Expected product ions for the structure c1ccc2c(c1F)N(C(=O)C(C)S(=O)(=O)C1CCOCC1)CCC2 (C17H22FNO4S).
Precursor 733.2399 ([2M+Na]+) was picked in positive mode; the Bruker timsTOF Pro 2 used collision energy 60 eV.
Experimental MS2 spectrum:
strong [> 30 %]: 230.095 378.114. medium [5–30 %]: 174.069 228.080.
